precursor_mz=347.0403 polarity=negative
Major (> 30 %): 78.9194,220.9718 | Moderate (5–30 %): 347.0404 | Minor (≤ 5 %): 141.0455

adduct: [M-H]-
formula: C16H17BrN2O2
precursor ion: C16H16BrN2O2-
diagnostic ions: 78.9194 = bromide
rdbe: 9
smiles: O=C(CC1CCOCC1)Nc1nccc2cc(Br)ccc12
name: N-(6-bromoisoquinolin-1-yl)-2-(oxan-4-yl)acetamide
instrument: Bruker timsTOF Pro 2
collision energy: 40 eV
ccs: 176.2
